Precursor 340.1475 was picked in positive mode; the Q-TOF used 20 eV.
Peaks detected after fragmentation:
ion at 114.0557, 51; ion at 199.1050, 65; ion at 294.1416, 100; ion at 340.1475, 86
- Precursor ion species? [M+H]+
- Formula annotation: C16H19F2N3O3
- Identify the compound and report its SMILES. O=C(O)C1CCC(C(=O)N2CCN(c3cc(F)ccc3F)CC2)N1
